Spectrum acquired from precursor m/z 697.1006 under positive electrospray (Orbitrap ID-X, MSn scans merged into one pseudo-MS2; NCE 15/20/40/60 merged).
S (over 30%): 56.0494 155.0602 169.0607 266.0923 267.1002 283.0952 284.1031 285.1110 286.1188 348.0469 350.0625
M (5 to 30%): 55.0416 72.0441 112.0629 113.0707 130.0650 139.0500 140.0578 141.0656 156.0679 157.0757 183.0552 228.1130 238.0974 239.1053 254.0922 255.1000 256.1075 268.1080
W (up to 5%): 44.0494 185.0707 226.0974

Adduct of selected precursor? [M+H]+. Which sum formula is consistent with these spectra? C30H28N6O6S4. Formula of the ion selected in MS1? C30H29N6O6S4+. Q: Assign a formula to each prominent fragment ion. 350.0625 C15H16N3O3S2+; 348.0469 C15H14N3O3S2+; 284.1031 C15H14N3O3+; 266.0923 C15H12N3O2+; 254.0922 C14H12N3O2+; 169.0607 C7H9N2O3+; 72.0441 C3H6NO+; 56.0494 C3H6N+. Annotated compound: Chaetocin. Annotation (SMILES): CN1C(=O)C23CC4(C56CC78SSC(CO)(C(=O)N7C5Nc5ccccc56)N(C)C8=O)c5ccccc5NC4N2C(=O)C1(CO)SS3.
